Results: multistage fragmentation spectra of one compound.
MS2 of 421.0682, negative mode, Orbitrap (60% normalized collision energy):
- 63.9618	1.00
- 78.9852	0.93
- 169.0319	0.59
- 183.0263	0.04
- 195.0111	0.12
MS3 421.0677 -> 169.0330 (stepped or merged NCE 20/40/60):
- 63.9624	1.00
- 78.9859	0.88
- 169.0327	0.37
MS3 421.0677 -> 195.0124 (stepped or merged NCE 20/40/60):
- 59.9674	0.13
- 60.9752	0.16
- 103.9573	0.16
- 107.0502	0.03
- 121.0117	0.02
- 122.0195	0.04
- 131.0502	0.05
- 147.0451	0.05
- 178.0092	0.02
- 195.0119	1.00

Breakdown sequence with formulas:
C22H17N2O3S2- -(C14H8N2OS)-> C8H9O2S-
C22H17N2O3S2- -(C13H10N2S)-> C9H7O3S-
1. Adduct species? [M-H]-
2. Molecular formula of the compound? C22H18N2O3S2
3. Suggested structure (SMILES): Cc1ccc(S(=O)(=O)CC(=O)Nc2nc(-c3ccc4ccccc4c3)cs2)cc1
